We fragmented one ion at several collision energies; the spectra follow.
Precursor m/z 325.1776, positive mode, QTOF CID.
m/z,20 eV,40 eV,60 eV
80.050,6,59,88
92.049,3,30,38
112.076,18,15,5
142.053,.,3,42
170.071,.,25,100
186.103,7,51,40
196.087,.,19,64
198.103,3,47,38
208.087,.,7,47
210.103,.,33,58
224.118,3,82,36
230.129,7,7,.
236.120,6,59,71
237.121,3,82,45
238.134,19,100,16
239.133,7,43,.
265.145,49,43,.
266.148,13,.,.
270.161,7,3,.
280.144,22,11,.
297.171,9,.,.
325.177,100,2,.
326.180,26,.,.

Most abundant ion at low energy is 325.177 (C17H21N6O+); at high energy it is 170.071 (C10H8N3+).
{"adduct": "[M+H]+", "fragments": "238.134 C15H16N3+; 236.120 C15H14N3+; 224.118 C14H14N3+; 210.103 C13H12N3+; 208.087 C13H10N3+; 198.103 C12H12N3+; 196.087 C12H10N3+; 186.103 C11H12N3+", "formula": "C17H20N6O", "smiles": "C1CCCc2nc(N3CC(OC)C(c4c[nH]nn4)C3)c(C#N)cc21"}
